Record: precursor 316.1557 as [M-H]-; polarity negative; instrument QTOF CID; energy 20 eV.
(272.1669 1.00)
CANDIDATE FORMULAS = C18H23NO4 (+0.8 ppm), C8H21F2N7O4 (+2.1 ppm), C13H23F4NO3 (+5.0 ppm); 27 CHNOPSFCl formulas within 10 ppm
FORMULA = C18H23NO4
FRAGMENTS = 272.1669 C17H22NO2-
SMILES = c1c(C(=O)O)oc2ccc(CN3CCCOC(C(C)C)C3)cc12
